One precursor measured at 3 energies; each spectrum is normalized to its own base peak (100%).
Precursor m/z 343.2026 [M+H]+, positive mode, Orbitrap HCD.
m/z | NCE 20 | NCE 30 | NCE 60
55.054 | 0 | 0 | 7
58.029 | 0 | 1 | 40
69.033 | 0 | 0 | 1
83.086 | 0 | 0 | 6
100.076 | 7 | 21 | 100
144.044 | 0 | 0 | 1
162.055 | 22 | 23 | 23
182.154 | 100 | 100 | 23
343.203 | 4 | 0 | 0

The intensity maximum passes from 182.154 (C11H20NO+) at low energy to 100.076 (C5H10NO+) at high energy.
Question: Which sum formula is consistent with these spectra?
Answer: C20H26N2O3
Question: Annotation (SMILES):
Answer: N(C)(C(=O)CCCOc1ccc2[nH]c(=O)ccc2c1)C1CCCCC1
Question: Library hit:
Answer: cilostamide
